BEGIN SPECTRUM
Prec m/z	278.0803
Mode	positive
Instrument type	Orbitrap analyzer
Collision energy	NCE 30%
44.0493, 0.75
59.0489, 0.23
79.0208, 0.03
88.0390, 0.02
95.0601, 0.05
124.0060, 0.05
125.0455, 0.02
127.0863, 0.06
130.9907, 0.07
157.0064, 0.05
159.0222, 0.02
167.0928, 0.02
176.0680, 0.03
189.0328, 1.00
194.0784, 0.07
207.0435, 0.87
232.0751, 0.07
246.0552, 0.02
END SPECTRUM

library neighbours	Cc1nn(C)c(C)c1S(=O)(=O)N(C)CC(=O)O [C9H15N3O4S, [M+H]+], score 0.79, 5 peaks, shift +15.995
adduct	[M+H]+
formula	C9H15N3O5S
rdbe	4
smiles	COCCn1cc(S(=O)(=O)N(C)CC(=O)O)cn1
